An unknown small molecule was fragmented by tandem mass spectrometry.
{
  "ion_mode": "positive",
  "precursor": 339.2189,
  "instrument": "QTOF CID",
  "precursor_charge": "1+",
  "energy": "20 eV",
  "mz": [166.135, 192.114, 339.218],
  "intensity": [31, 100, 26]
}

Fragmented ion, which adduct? [M+H]+. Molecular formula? C20H26N4O. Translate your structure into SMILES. O=C(NCCc1cn2c(n1)CCCC2)NCC1CC1c1ccccc1.
